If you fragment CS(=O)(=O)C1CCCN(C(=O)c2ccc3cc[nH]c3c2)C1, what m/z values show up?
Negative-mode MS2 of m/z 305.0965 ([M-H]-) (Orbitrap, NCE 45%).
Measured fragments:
+++ (30-100%):
78.985 [CH3O2S-] 225.103 [C14H13N2O-] 63.962 [O2S-]
++ (5-30%):
171.056 [C10H7N2O-] 305.097 [C15H17N2O3S-] 185.072 [C11H9N2O-]
+ (0-5%):
115.042 [C8H5N-] 197.072 [C12H9N2O-] 243.114
